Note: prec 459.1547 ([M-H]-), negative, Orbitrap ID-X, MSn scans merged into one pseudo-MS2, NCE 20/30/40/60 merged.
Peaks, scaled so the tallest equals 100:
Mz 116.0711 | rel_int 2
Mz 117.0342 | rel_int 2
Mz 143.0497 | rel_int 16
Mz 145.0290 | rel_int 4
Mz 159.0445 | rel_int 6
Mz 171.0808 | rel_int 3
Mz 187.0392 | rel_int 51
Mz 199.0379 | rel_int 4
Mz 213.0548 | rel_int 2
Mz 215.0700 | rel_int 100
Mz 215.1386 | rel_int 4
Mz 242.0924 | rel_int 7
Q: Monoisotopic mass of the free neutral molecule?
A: 460.1634
Q: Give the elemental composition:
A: C26H24N2O6
Q: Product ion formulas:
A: 215.0700 C13H11O3-, 187.0392 C11H7O3-, 171.0808 C12H11O-, 159.0445 C10H7O2-, 145.0290 C9H5O2-, 143.0497 C10H7O-
Q: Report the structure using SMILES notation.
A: O=C(COc1ccc2c3c(c(=O)oc2c1)CCCC3)NC(Cc1c[nH]c2ccccc12)C(=O)O
Q: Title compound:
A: N-{[(6-oxo-7,8,9,10-tetrahydro-6H-benzo[c]chromen-3-yl)oxy]acetyl}-L-tryptophan
